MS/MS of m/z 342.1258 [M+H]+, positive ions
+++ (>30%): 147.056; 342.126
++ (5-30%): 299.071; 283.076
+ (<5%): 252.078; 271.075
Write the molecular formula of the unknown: C18H16FN3O3
Q: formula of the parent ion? C18H17FN3O3+
Anyone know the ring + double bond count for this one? 12
Predicted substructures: amide; benzene ring; pyridine; aryl fluoride
2D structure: CC(C)Oc1ccc(F)cc1NC(=O)c1cc(-c2cccnc2)on1
Instrument: Bruker timsTOF Pro 2
Collision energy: 20 eV
Collision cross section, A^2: 194.3
